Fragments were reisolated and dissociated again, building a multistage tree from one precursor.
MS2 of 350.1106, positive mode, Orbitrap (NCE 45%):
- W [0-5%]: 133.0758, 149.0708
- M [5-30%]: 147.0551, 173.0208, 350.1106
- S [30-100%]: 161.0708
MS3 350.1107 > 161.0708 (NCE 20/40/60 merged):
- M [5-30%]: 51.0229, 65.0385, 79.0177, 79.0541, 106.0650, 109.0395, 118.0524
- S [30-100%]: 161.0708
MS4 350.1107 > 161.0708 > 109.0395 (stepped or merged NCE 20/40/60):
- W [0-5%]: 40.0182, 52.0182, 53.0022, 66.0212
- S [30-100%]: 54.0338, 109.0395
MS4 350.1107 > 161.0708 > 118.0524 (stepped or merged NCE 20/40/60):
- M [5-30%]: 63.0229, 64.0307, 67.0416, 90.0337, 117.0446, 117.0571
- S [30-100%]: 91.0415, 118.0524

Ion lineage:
C17H15F3N3O2+ -(C8H6F3NO)-> C9H9N2O+ -(C4H4)-> C5H5N2O+
C17H15F3N3O2+ -(C8H6F3NO)-> C9H9N2O+ -(C2H3O)-> C7H6N2+
Q: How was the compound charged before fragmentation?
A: [M+H]+
Q: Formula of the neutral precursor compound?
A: C17H14F3N3O2
Q: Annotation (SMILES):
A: c1cc(CNC(=O)c2ccccc2C(F)(F)F)oc1-c1ccnn1C
